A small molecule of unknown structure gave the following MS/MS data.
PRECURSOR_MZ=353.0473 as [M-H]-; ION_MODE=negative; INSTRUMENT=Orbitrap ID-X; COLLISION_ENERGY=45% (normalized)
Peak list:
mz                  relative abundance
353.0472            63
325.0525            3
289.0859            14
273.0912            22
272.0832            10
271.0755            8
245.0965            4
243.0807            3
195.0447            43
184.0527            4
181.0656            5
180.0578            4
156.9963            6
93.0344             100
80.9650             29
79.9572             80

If [M-H]- is correct, the neutral compound is 353.0473 + 1.0073 = 354.0546 Da.
5 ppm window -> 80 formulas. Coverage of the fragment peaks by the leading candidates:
C12H11FN6O4S -0.2 ppm, 82%
C13H15N4O4PS -1.7 ppm, 99%
C14H15ClN4O3S -2.2 ppm, 98%
C19H14O5S -4.6 ppm, 100%
Given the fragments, C19H14O5S is the most plausible formula (-4.6 ppm; RDBE 13).
Reading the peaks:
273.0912 C19H13O2-, loss of sulfur trioxide (O3S)
195.0447 C13H7O2-, loss of C6H6O3S
93.0344 C6H5O-, loss of C13H8O4S
80.9650 HO3S-, loss of C19H12O2
79.9572 O3S-, loss of C19H13O2; SO3 radical anion
Substructure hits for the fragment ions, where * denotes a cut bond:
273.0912 *c1ccccc1C(=C1C=CC(=O)C=C1)c1ccc(O)cc1
195.0447 *C(=C1C=CC(=O)C=C1)c1ccc(O)cc1
93.0344 *c1ccc(O)cc1
80.9650 *S(=O)(=O)O
Output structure C1=CC(=C(c2ccc(O)cc2)c2ccccc2S(=O)(=O)O)C=CC1=O, formula C19H14O5S.
